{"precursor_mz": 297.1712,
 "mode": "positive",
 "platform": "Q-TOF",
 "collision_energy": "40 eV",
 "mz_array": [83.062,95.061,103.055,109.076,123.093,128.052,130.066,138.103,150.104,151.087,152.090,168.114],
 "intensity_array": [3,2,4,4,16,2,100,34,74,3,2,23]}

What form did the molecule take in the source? [M+H]+. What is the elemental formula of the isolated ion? C17H21N4O+. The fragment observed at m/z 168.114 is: C8H14N3O+. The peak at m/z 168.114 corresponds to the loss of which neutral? C9H7N. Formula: C17H20N4O. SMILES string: O1CCC(NCc2cccc3cc[nH]c23)C1c1nccn1C.
